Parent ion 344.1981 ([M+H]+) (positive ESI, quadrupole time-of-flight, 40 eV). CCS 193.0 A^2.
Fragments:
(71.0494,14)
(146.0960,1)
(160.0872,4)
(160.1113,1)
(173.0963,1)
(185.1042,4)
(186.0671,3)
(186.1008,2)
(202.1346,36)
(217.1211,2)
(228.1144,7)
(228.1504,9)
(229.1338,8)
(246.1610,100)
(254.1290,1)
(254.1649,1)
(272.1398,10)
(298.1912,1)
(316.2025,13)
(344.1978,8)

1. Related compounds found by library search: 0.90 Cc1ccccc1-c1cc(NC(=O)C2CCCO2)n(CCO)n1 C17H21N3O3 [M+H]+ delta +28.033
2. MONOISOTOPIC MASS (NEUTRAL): 343.1896
3. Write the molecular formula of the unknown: C19H25N3O3
4. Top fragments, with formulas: 316.2025 C18H26N3O2+, 272.1398 C15H18N3O2+, 246.1610 C14H20N3O+, 202.1346 C12H16N3+, 71.0494 C4H7O+
5. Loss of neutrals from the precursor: CO (carbon monoxide) to 316.2025
6. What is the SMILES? C1CCC(C(=O)Nc2cc(-c3ccc(CCC)cc3)nn2CCO)O1
